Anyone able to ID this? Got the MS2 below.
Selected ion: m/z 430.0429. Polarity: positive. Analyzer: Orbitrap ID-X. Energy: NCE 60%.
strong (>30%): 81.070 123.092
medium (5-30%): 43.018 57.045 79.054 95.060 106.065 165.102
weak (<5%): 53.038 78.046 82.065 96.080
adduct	[M+H]+
neutral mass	429.0358
precursor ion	C16H21BrN3O4S+
fragments	165.102 C9H13N2O+, 123.092 C7H11N2+, 81.070 C6H9+
formula	C16H20BrN3O4S
rdbe	8
groups	methoxy, sulfonamide, benzene ring, aryl bromide
smiles	n1oc(C)nc1C1(NS(=O)(=O)c2ccc(OC)c(Br)c2)CCCCC1
